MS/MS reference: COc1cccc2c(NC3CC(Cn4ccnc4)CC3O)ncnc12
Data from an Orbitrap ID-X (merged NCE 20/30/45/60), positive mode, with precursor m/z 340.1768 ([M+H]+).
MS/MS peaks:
{69.0446, 9}(C3H5N2+)  {79.0541, 16}(C6H7+)  {96.0806, 9}(C6H10N+)  {97.0647, 8}(C6H9O+)  {159.0551, 9}(C9H7N2O+)  {161.0582, 77}(C8H7N3O+)  {173.0583, 6}(C9H7N3O+)  {174.0662, 12}(C9H8N3O+)  {176.0819, 88}(C9H10N3O+)  {186.0661, 8}(C10H8N3O+)  {188.0818, 25}(C10H10N3O+)  {212.0819, 6}(C12H10N3O+)  {238.0975, 6}(C14H12N3O+)  {254.1288, 27}(C15H16N3O+)  {272.1396, 85}(C15H18N3O2+)  {340.1768, 100}(C18H22N5O2+)
